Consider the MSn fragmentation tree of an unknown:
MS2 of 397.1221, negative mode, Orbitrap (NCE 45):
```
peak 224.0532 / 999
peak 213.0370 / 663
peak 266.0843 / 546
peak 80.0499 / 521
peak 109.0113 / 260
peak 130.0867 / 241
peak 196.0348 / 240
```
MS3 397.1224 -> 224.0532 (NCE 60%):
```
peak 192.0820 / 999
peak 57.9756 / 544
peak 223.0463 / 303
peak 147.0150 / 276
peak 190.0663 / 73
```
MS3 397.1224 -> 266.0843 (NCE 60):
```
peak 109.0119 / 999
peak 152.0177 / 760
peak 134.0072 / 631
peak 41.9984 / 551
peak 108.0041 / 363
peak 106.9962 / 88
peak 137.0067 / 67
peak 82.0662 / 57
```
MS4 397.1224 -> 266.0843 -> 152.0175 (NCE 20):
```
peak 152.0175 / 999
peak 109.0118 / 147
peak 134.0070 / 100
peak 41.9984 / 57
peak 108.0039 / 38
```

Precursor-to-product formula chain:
C21H21N2O4S- -(C7H11NO4)-> C14H10NS-
Question: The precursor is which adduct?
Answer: [M-H]-
Question: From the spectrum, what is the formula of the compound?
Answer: C21H22N2O4S
Question: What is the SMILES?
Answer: O=C(C(c1ccccc1)n1sc2ccccc2c1=O)N1CC(CO)C(CO)C1
